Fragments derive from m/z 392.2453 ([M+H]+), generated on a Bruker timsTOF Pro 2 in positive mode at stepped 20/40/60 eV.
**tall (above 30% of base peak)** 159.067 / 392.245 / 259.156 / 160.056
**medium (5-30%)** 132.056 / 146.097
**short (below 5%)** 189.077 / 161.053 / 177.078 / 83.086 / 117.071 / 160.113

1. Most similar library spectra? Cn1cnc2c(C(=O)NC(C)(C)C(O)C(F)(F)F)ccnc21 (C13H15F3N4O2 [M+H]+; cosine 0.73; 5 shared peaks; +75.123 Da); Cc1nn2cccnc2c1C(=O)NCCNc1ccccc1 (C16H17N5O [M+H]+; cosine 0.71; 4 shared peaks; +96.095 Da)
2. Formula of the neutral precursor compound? C23H29N5O
3. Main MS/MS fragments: 259.156 C14H19N4O+, 189.077 C9H9N4O+, 159.067 C8H7N4+, 146.097 C10H12N+, 132.056 C7H6N3+
4. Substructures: amide; tertiary amine; benzene ring; pyridine; imidazole
5. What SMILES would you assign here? Cn1cnc2c(C(=O)NC(CN3CCc4ccccc4C3)C(C)(C)C)ccnc21
